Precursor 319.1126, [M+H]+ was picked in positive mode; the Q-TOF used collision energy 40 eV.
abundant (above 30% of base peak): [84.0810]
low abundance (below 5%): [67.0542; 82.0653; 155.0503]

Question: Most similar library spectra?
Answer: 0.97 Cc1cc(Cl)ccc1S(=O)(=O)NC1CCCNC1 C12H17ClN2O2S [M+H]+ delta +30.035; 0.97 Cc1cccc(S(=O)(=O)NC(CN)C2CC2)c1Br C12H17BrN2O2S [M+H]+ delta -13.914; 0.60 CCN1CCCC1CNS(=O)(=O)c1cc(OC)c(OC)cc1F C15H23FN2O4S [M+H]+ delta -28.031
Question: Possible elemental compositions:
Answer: C13H19FN2O4S (+1.2 ppm), C16H18F4S (-3.8 ppm), C11H25Cl2N2O2P (+7.1 ppm), C13H14N6O4 (-7.3 ppm), C10H21Cl2FN4O2 (+8.7 ppm); 65 CHNOPSFCl formulas within 10 ppm
Question: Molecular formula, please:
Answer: C13H19FN2O4S
Question: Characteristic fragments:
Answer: 84.0810 = tetrahydropyridinium (piperidine type)
Question: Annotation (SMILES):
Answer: C1NCCCC1NS(=O)(=O)c1cc(OC)c(OC)cc1F
